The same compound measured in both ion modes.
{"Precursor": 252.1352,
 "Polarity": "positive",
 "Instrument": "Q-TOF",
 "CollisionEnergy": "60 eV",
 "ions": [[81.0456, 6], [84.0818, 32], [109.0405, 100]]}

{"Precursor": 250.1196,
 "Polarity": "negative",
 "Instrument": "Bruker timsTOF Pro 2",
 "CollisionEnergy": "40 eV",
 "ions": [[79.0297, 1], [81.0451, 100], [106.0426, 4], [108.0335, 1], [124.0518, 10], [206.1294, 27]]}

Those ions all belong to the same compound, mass 251.1279 from 252.1352 as [M+H]+, 251.1269 from 250.1196 as [M-H]-.
Formula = C12H17N3O3
Fragments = from the [M+H]+ precursor, 109.0405 C5H5N2O+, 84.0818 C5H10N+, 81.0456 C4H5N2+
Smiles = Cc1c[nH]nc1C(=O)N1CCCCC1CC(=O)O
